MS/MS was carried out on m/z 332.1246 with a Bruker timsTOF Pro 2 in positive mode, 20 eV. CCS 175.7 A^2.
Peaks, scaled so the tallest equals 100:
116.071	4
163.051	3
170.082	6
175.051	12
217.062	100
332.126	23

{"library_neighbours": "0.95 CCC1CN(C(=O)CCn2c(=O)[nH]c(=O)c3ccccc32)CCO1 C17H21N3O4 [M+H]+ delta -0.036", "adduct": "[M+H]+", "candidate_formulas": "C8H19ClFN7O4 (+0.7 ppm), C16H17N3O5 (+1.5 ppm), C11H26ClN3O2S2 (+5.5 ppm), C16H18ClN5O (-8.0 ppm); 57 CHNOPSFCl formulas within 10 ppm", "formula": "C16H17N3O5", "smiles": "O=C(O)C1CCN(C(=O)CCn2c(=O)[nH]c(=O)c3ccccc32)C1", "name": "1-[3-(2,4-dioxo-1,2,3,4-tetrahydroquinazolin-1-yl)propanoyl]pyrrolidine-3-carboxylic acid"}
